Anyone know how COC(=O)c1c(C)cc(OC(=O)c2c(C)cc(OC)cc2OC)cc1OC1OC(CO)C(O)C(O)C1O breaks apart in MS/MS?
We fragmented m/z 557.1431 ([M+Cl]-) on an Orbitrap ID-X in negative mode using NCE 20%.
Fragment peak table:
- intense [30-100%]: 247.0958,309.0972 [C15H17O7-],359.1109
